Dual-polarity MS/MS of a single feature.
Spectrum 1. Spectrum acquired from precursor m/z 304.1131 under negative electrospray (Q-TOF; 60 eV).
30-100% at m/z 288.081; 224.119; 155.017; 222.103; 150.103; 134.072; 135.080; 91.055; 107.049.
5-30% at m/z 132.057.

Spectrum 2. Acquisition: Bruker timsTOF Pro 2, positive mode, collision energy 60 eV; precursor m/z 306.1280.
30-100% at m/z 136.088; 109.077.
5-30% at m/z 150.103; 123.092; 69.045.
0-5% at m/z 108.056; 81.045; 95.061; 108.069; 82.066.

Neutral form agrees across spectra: 305.1204 from 304.1131 as [M-H]-, 305.1207 from 306.1280 as [M+H]+.
State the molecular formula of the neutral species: C15H19N3O2S
Which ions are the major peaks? from the [M+H]+ precursor, 150.103 C8H12N3+, 136.088 C7H10N3+, 123.092 C7H11N2+
Proposed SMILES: c1c(C)cccc1S(=O)(=O)Nc1cnc(C(C)(C)C)nc1
